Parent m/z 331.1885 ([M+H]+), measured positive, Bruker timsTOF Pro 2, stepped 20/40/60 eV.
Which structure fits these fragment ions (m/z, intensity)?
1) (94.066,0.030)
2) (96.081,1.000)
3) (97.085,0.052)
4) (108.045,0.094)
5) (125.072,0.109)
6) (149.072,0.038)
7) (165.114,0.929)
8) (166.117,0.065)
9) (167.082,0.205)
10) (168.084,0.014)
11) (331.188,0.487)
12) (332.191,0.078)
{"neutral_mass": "330.1804", "formula": "C16H22N6O2", "groups": "amide; tertiary amine; pyridine; pyrrolidine", "smiles": "CC(=O)NCc1cc(OC2CCN(CCn3cncn3)C2)ccn1", "name": "N-{[4-({1-[2-(1H-1,2,4-triazol-1-yl)ethyl]pyrrolidin-3-yl}oxy)pyridin-2-yl]methyl}acetamide"}
